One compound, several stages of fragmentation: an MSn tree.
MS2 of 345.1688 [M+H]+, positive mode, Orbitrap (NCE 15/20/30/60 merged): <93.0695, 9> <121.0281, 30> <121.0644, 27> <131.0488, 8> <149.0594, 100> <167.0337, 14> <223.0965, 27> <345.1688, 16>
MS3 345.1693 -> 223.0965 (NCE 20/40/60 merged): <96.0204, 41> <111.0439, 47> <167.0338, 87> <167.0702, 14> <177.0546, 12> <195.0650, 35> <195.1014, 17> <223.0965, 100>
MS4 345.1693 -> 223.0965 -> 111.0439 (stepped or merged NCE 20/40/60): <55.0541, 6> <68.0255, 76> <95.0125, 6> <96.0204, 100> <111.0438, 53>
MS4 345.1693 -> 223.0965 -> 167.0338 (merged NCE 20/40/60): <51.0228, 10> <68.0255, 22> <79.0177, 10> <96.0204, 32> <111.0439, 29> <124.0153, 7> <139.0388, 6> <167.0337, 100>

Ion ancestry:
C20H25O5+ -(C8H10O)-> C12H15O4+ -(C4H8)-> C8H7O4+
Question: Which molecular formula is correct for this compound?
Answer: C20H24O5
Question: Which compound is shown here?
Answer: (2,5-diethoxy-4-methoxyphenyl)(2-ethoxyphenyl)methanone
Question: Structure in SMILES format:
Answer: CCOc1cc(C(=O)c2ccccc2OCC)c(OCC)cc1OC
